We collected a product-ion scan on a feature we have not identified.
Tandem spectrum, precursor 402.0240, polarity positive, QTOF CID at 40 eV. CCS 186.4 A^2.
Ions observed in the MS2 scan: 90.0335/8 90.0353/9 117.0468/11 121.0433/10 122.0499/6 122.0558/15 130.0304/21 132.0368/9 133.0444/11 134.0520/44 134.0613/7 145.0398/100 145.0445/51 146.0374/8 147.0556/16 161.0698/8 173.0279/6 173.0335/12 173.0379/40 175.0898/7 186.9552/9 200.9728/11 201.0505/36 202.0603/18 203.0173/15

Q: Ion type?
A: [M+H]+
Q: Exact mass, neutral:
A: 401.0175
Q: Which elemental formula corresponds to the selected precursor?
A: C18H14BrFN3O2+
Q: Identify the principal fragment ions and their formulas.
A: 202.0603 C10H8N3O2+; 173.0335 C9H5N2O2+; 147.0556 C8H7N2O+; 145.0398 C8H5N2O+; 134.0520 C9H7F+
Q: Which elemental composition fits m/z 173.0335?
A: C9H5N2O2+
Q: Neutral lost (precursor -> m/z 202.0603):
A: C8H6BrF
Q: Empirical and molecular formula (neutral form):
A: C18H13BrFN3O2
Q: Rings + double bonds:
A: 13
Q: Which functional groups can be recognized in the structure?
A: amide, benzene ring, aryl fluoride, aryl bromide
Q: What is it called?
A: N-[(1R,2S)-2-(4-bromo-3-fluorophenyl)cyclopropyl]-4-oxo-3,4-dihydrophthalazine-1-carboxamide
Q: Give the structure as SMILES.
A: O=C(NC1CC1c1ccc(Br)c(F)c1)c1n[nH]c(=O)c2ccccc12
